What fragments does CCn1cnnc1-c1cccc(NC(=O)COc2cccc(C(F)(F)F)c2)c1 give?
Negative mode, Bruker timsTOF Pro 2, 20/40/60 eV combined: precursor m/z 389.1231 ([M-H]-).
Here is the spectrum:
141.016=43(C7H3F2O-) 161.022=1000(C7H4F3O-) 188.083=82 301.069=46 303.087=47 331.118=660(C17H14F3N4-) 389.123=640(C19H16F3N4O2-)
